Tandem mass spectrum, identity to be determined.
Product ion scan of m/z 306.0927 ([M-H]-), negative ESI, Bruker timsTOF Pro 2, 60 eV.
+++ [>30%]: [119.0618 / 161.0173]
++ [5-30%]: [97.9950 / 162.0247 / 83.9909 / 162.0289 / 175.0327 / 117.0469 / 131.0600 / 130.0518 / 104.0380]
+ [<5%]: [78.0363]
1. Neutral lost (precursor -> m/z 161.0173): C6H11NO3
2. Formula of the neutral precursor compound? C14H17N3O3S
3. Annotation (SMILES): Cc1cc(C(=O)NCCCC(=O)O)c(C)n1-c1nccs1
